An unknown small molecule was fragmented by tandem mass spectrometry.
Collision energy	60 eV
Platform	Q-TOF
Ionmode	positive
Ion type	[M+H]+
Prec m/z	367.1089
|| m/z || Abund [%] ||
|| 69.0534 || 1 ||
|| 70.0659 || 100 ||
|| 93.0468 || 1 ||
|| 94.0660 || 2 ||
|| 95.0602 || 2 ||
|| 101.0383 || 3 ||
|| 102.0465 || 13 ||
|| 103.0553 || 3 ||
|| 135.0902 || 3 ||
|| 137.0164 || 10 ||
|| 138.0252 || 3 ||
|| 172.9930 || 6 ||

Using [M+H]+, the arithmetic 367.1089 - 1.0073 gives 366.1016 Da for M.
Accurate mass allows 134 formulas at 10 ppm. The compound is C17H20Cl2N4O (+0.6 ppm, 9 rings plus double bonds).
Observed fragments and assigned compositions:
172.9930 C8H7Cl2+, loss of C9H14N4O
137.0164 C8H6Cl+, loss of C9H15ClN4O
102.0465 C8H6+, loss of C9H15Cl2N4O
70.0659 C4H8N+, loss of C13H13Cl2N3O; pyrrolinium (proline/pyrrolidine immonium)
Rough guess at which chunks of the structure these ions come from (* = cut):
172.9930 *C(C)c1ccc(Cl)cc1Cl
70.0659 *C1CCCN1*
The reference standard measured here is N-[(1R)-1-(2,4-dichlorophenyl)ethyl]-2-(1-methyl-1H-pyrazol-4-yl)pyrrolidine-1-carboxamide, C17H20Cl2N4O, CC(NC(=O)N1CCCC1c1cnn(C)c1)c1ccc(Cl)cc1Cl.
